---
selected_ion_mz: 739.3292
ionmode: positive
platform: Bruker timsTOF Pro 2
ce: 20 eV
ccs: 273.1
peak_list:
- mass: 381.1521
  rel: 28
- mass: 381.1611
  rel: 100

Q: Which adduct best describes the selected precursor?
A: [2M+Na]+
Q: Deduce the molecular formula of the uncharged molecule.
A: C20H23FN2O3
Q: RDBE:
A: 10
